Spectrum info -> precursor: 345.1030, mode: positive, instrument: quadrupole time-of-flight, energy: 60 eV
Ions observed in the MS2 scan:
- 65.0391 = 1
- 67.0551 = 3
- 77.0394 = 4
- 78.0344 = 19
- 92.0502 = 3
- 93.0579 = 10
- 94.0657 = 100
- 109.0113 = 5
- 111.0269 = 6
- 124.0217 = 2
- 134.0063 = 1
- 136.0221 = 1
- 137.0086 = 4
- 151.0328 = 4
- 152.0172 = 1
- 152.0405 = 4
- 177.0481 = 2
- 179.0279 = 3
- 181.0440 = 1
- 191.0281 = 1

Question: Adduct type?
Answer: [M+H]+
Question: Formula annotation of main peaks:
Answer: 94.0657 C6H8N+, 93.0579 C6H7N+, 78.0344 C5H4N+
Question: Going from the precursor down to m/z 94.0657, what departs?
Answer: C10H9N3O3S
Question: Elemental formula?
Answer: C16H16N4O3S
Question: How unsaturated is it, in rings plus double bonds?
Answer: 11
Question: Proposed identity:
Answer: 5-methyl-4-{2-[2-(1H-pyrrol-1-yl)propanamido]-1,3-thiazol-4-yl}furan-2-carboxamide
Question: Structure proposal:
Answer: Cc1oc(C(N)=O)cc1-c1csc(NC(=O)C(C)n2cccc2)n1
